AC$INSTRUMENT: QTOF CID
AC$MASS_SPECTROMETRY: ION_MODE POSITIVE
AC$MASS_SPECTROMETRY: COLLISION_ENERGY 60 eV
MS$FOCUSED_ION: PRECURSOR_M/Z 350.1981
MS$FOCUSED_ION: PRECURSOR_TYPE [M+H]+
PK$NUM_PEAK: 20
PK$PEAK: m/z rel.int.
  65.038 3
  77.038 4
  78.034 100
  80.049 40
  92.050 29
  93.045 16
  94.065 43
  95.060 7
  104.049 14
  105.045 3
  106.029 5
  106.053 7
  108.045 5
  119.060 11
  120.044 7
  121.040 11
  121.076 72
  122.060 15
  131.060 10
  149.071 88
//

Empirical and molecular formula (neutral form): C20H23N5O. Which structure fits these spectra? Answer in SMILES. CN(C)c1ncccc1C(=O)N1CCCN(c2ccccc2C#N)CC1.
